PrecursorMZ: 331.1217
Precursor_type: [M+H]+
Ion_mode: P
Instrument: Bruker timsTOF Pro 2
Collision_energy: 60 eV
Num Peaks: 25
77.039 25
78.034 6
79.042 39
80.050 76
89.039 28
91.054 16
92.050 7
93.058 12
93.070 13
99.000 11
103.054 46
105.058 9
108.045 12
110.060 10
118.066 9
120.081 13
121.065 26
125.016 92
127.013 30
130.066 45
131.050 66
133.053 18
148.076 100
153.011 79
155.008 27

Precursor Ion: C18H20ClN2O2+
Fragments: 153.011 C8H6ClO+, 148.076 C9H10NO+, 131.050 C9H7O+, 130.066 C9H8N+, 125.016 C7H6Cl+, 103.054 C8H7+, 80.050 C5H6N+, 79.042 C5H5N+
Diagnostic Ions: 125.016 = chlorobenzyl, 77.039 = phenyl
Formula: C18H19ClN2O2
Rdbe: 10
Groups: amide, benzene ring, pyridine, aryl chloride
Smiles: Cc1ccc(C(=O)N(C)C2CCOC2c2cccnc2)c(Cl)c1
